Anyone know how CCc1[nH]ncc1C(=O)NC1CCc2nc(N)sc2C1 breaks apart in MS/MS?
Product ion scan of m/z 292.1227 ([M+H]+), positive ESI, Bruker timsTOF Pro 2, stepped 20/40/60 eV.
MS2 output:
intense, 30-100%: m/z 123.056 [C6H7N2O+] 170.076 [C7H12N3S+]
moderate, 5-30%: m/z 94.066 153.047 [C7H9N2S+]
faint, 0-5%: m/z 111.028 127.034 [C5H7N2S+] 171.093
